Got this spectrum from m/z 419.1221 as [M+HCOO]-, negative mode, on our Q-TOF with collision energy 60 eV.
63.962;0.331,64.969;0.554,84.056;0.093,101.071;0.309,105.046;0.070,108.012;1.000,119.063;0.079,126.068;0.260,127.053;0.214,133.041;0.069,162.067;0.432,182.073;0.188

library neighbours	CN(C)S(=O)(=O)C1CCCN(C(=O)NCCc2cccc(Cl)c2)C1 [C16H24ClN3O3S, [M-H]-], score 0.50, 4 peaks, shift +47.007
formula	C12H21F3N4O4S
fragments	108.012 C2H6NO2S-, 101.071 C4H9N2O-, 84.056 C3H6N3-, 64.969 HO2S-, 63.962 O2S-
smiles	CC(=O)NCCNC(=O)N1CC(C(F)(F)F)C(S(=O)(=O)N(C)C)C1
